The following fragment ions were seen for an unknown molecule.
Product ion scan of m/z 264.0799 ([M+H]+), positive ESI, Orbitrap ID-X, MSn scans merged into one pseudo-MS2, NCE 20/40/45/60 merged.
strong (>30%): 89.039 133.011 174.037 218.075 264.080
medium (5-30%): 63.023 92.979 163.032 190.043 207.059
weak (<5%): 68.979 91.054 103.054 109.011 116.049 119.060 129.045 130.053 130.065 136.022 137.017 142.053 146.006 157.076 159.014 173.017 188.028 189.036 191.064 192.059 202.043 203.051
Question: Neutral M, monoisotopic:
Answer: 263.0728
Question: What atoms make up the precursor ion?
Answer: C12H14N3O2S+
Question: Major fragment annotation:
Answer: 218.075 C11H12N3S+; 190.043 C9H8N3S+; 174.037 C10H8NS+
Question: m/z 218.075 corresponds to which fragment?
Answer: C11H12N3S+
Question: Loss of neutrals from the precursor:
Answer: CH2O2 (formic acid (or H2O + CO)) to 218.075
Question: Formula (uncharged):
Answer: C12H13N3O2S
Question: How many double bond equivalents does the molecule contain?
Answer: 8
Question: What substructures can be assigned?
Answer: carboxylic acid, thiophene, pyrimidine
Question: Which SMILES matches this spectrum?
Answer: O=C(O)CNc1ncnc2sc3c(c12)CCCC3
